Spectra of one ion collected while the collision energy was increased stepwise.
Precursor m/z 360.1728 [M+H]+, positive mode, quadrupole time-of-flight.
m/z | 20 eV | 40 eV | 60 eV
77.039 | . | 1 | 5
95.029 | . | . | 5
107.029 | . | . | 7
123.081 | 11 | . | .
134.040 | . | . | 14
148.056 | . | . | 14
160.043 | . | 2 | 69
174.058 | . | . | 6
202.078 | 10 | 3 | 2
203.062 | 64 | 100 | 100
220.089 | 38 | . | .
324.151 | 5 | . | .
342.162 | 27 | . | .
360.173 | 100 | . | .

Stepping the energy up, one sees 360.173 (C19H23FN3O3+) lose its lead to 203.062 (C11H8FN2O+).
fragments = 342.162 C19H21FN3O2+; 220.089 C11H11FN3O+; 203.062 C11H8FN2O+; 160.043 C9H5FN2+; 123.081 C8H11O+
formula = C19H22FN3O3
smiles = Cc1cc(C(=O)NC2CC(O)C23CCOCC3)nn1-c1cccc(F)c1
